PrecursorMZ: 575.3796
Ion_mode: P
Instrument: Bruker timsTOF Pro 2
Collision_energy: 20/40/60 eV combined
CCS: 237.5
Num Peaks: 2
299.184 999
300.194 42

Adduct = [2M+Na]+
Formula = C15H24N4O
Fragments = 299.184 C15H24N4NaO+
